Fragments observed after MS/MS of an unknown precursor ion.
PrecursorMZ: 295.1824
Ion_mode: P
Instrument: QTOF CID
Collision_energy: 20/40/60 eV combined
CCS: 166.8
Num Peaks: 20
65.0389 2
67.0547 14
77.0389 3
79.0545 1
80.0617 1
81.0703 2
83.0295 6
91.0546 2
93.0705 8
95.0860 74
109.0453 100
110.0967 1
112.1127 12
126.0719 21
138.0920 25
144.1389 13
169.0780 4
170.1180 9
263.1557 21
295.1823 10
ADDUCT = [M+H]+
FORMULA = C16H23FN2O2
GROUPS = methoxy; urea; benzene ring; aryl fluoride
SMILES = COCCC1(CNC(=O)NCc2ccc(F)cc2)CCC1
